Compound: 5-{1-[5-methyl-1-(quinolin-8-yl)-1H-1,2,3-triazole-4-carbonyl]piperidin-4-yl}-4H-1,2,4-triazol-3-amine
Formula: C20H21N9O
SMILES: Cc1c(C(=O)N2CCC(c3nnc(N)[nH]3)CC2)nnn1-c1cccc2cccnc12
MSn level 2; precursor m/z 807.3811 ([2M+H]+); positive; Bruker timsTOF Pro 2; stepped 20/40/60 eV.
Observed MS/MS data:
151.099 3 C7H11N4+
166.110 2 C7H12N5+
181.078 2
183.092 4
194.105 11 C8H12N5O+
209.072 20
211.088 10
232.120 11
348.193 3
376.190 16
404.195 100 C20H22N9O+
CCS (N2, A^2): 275.5
